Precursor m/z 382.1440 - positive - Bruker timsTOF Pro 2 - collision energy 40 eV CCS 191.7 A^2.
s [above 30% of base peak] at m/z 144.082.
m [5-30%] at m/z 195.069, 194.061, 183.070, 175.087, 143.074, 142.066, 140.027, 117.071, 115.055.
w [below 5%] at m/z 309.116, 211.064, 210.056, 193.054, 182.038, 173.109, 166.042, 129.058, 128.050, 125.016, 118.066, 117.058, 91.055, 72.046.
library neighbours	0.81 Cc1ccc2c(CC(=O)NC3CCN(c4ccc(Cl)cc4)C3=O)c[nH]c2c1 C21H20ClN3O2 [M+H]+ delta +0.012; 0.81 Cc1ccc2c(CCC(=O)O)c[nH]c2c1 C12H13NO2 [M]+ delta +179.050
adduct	[M+H]+
neutral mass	381.1356
formula	C20H20ClN5O
diagnostic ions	125.016 = chlorobenzyl, 91.055 = benzyl/tropylium
rdbe	13
name	3-(2-chlorophenyl)-4-{[1-(2-methylphenyl)-1H-1,2,3-triazol-4-yl]methyl}piperazin-2-one
smiles	Cc1ccccc1-n1cc(CN2CCNC(=O)C2c2ccccc2Cl)nn1
